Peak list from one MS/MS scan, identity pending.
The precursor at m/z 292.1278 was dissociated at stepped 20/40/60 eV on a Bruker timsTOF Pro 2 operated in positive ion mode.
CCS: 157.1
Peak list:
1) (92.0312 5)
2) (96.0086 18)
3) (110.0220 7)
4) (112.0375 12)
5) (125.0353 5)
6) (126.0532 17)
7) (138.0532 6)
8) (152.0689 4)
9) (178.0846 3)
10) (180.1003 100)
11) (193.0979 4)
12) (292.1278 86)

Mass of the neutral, [M+H]+ basis: 292.1278 - 1.0073 = 291.1205 Da
Of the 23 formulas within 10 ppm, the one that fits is C12H16F3N3O2 (+3.6 ppm, RDBE 5).
Observed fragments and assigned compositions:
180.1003 C8H13F3N+, loss of C4H4N2O2
152.0689 C6H9F3N+, loss of C6H8N2O2
138.0532 C5H7F3N+, loss of C7H10N2O2
126.0532 C4H7F3N+, loss of C8H10N2O2
125.0353 C5H5N2O2+, loss of C7H12F3N
112.0375 C3H5F3N+, loss of C9H12N2O2
110.0220 C3H3F3N+, loss of C9H14N2O2
96.0086 C4H2NO2+, loss of C8H15F3N2
92.0312 C3H4F2N+, loss of C9H13FN2O2
Which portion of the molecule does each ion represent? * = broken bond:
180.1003 *CC1CCN(CC(F)(F)F)CC1
152.0689 *CCN(CC*)CC(F)(F)F
125.0353 *CNC(=O)c1ccon1
96.0086 *C(=O)c1ccon1
Identified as O=C(NCC1CCN(CC(F)(F)F)CC1)c1ccon1 (molecular formula C12H16F3N3O2).
